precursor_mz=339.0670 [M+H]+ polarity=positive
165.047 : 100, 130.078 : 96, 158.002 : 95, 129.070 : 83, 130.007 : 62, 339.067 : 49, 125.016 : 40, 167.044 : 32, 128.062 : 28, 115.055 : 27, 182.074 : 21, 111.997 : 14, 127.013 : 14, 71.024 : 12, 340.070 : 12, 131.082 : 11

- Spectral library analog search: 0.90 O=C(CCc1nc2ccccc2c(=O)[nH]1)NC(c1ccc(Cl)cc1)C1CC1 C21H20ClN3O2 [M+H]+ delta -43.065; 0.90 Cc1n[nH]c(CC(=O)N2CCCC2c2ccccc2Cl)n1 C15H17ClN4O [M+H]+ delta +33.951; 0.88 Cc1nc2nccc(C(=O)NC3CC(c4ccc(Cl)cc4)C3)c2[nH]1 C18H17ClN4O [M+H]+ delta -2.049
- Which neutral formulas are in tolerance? C20H15FS2 (-0.6 ppm), C14H15ClN4O2S (-2.1 ppm), C12H8F2N6O4 (+6.6 ppm); 123 CHNOPSFCl formulas within 10 ppm
- From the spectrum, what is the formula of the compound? C14H15ClN4O2S
- What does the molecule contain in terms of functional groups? amide, thioether, benzene ring, aryl chloride
- Putative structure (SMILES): O=C(CSc1n[nH]c(=O)[nH]1)NC1CC(c2cccc(Cl)c2)C1
- Name: N-[3-(3-chlorophenyl)cyclobutyl]-2-[(5-oxo-4,5-dihydro-1H-1,2,4-triazol-3-yl)sulfanyl]acetamide
- Which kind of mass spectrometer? Bruker timsTOF Pro 2
- Collision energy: 20/40/60 eV combined
- Collision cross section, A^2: 190.7
